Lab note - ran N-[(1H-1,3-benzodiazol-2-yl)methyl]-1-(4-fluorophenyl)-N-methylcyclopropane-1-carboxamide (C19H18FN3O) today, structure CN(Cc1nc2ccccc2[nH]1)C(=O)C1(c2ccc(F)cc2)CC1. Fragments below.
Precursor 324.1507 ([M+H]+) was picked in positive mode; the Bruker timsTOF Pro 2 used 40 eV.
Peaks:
intense (>30%):
135.0615 131.0613
moderate (5-30%):
115.0552 133.0459 109.0458
faint (<5%):
104.0504
Ion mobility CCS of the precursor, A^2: 178.5
